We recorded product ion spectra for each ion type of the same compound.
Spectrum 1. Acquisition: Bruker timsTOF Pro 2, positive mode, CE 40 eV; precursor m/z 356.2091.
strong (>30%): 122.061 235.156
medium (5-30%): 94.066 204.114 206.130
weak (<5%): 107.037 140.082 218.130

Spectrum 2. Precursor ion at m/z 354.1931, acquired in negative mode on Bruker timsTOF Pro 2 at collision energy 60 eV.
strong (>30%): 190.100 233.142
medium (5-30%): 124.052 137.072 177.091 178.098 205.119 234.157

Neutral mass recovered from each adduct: 355.2018 from 356.2091 as [M+H]+, 355.2004 from 354.1931 as [M-H]-.
FORMULA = C19H25N5O2
FRAGMENTS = from the [M-H]- precursor, 233.142 C12H17N4O-, 190.100 C10H12N3O-, 178.098 C9H12N3O-, 137.072 C7H9N2O-, 124.052 C5H6N3O-
SMILES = n1c(C2CCN(C(=O)c3cc[nH]c3CC)C2)cc(O)nc1N1CCCC1
